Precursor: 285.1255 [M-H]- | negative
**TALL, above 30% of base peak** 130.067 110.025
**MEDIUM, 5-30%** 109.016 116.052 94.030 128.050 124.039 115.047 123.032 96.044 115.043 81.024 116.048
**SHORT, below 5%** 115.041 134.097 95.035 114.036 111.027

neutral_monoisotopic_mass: 286.1317. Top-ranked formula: C16H18N2O3. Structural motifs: carboxylic acid, amide, benzene ring, indole, piperidine. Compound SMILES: Cn1c(C(=O)N2CCCC(C(=O)O)C2)cc2ccccc21. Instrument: Bruker timsTOF Pro 2. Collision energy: 60 eV. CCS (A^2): 169.8.
